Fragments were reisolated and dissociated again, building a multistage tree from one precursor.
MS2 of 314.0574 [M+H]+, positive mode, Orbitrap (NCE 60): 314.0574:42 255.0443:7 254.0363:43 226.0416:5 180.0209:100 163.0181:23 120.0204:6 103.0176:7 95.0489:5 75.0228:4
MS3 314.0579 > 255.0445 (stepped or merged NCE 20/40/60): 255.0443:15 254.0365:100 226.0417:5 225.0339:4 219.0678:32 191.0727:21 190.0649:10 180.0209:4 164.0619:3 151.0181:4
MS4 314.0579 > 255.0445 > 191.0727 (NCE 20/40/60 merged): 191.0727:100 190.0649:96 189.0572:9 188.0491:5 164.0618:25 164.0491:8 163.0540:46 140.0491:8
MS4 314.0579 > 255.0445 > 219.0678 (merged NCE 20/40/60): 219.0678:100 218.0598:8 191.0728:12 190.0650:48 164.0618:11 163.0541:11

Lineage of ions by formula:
C17H13ClNO3+ -(C2H3O2)-> C15H10ClNO+ -(CHClO)-> C14H9N+
C17H13ClNO3+ -(C2H3O2)-> C15H10ClNO+ -(ClH)-> C15H9NO+
Question: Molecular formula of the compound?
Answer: C17H12ClNO3
Question: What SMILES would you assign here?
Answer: COC(=O)c1ccc(Oc2ccnc3cc(Cl)ccc23)cc1
